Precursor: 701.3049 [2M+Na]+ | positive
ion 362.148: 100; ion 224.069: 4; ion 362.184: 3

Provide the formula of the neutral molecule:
C19H21N3O3
Identify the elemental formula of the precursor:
C38H42N6NaO6+
From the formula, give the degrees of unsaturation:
11
Propose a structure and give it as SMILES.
COc1ccnc(N(C)C(=O)C2CCCN2C(=O)c2ccccc2)c1
Instrument:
Bruker timsTOF Pro 2
Energy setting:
40 eV
CCS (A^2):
260.2
